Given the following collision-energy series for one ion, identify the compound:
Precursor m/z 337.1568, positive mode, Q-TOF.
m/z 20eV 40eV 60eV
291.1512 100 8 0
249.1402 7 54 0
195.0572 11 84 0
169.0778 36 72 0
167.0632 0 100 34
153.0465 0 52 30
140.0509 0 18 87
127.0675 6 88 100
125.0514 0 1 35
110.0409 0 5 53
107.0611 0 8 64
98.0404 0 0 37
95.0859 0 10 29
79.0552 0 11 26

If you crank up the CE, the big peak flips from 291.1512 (C16H20FN2O2+) to 127.0675 (C6H8FN2+).
Which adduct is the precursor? [M+H]+. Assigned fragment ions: 291.1512 C16H20FN2O2+; 249.1402 C14H18FN2O+; 195.0572 C9H8FN2O2+; 169.0778 C8H10FN2O+; 167.0632 C8H8FN2O+; 153.0465 C7H6FN2O+; 140.0509 C7H7FNO+; 127.0675 C6H8FN2+. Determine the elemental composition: C17H21FN2O4. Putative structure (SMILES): CC(=O)Nc1cc(NC(=O)CC2(C(=O)O)CCCCC2)ccc1F.
